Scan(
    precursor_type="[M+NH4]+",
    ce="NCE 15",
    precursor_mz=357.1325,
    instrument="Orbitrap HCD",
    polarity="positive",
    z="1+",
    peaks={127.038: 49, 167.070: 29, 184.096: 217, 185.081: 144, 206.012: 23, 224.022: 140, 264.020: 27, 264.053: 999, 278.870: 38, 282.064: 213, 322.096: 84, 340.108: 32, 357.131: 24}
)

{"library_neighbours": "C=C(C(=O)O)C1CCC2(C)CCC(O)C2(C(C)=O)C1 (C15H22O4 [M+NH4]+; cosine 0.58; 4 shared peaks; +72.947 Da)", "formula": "C12H21NO8S", "precursor_ion": "C12H25N2O8S+", "fragments": "322.096 C12H20NO7S+, 282.064 C9H16NO7S+, 264.053 C9H14NO6S+, 224.022 C6H10NO6S+, 185.081 C9H13O4+, 127.038 C6H7O3+", "smiles": "CC1(C)OC2COC3(COS(N)(=O)=O)OC(C)(C)OC3C2O1", "name": "topiramate"}
